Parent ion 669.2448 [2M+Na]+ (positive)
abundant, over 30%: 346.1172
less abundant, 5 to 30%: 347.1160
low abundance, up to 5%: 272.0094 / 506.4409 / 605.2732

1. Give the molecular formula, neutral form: C18H17N3O3
2. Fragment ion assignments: 346.1172 C18H17N3NaO3+
3. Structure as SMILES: CC(=O)NCc1ccc(C(=O)Nc2ccc3c(c2)C(=O)NC3)cc1
4. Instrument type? Bruker timsTOF Pro 2
5. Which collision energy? 40 eV
6. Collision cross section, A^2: 217.1
